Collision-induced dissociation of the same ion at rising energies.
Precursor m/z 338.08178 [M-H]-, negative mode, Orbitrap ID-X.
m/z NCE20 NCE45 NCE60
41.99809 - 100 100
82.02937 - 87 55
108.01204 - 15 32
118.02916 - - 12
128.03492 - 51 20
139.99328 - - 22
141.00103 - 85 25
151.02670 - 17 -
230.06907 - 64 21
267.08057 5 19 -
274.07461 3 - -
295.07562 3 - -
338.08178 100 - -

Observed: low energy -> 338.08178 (C14H16N3O5S-) base peak; high energy -> 41.99809 (CNO-) base peak.
1. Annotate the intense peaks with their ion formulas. 267.08057 C12H15N2O3S-, 230.06907 C12H10N2O3-, 141.00103 C6H5O2S-, 118.02916 C7H4NO-, 108.01204 C2H6NO2S-, 82.02937 C4H4NO-, 41.99809 CNO-
2. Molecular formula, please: C14H17N3O5S
3. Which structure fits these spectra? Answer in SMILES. CN(C)S(=O)(=O)c1ccc(C(=O)NC2CCC(=O)NC2=O)cc1
